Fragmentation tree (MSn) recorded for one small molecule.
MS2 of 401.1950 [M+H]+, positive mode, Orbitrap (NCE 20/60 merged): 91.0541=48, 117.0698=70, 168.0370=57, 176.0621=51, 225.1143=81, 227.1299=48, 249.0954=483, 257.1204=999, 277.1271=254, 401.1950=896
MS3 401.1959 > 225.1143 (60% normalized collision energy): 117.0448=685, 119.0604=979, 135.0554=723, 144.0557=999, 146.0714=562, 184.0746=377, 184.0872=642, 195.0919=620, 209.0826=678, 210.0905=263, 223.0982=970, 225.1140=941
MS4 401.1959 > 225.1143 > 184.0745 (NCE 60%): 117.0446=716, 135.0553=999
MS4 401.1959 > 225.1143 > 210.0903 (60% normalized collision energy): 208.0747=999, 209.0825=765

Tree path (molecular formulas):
C22H24F3N4+ -(C9H11F3)-> C13H13N4+ -(C3H5)-> C10H8N4+
C22H24F3N4+ -(C9H11F3)-> C13H13N4+ -(CH3)-> C12H10N4+
formula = C22H23F3N4
smiles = FC(F)(F)c1c(N2CCC(c3ccccc3)CC2)ccn2c(CC3CC3)nnc12
